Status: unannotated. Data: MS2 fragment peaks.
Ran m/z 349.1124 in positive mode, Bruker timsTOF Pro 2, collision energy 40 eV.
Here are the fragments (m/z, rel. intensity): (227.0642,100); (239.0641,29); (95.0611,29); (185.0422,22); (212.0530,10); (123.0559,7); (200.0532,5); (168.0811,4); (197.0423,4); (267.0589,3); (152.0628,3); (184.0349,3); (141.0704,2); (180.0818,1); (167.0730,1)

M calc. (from [M+H]+): 349.1124 - 1.0073 = 348.1051 Da
Taking C19H16N4OS from the 98 candidates at 10 ppm (+1.8 ppm error, RDBE 14).
Breaking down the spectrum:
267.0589 C15H11N2OS+, loss of C4H6N2
239.0641 C14H11N2S+, loss of C5H6N2O
227.0642 C13H11N2S+, loss of C6H6N2O
212.0530 C13H10NS+, loss of C6H7N3O
123.0559 C6H7N2O+, loss of C13H10N2S
95.0611 C5H7N2+, loss of C14H10N2OS
Each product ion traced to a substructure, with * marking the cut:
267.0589 *CC(=O)Nc1nc(-c2ccc3ccccc3c2)cs1
227.0642 *Nc1nc(-c2ccc3ccccc3c2)cs1
212.0530 *c1nc(-c2ccc3ccccc3c2)cs1
123.0559 *C(=O)Cn1cc(C)cn1
Formula C19H16N4OS - structure c1(-c2ccc3ccccc3c2)csc(NC(=O)Cn2cc(C)cn2)n1.
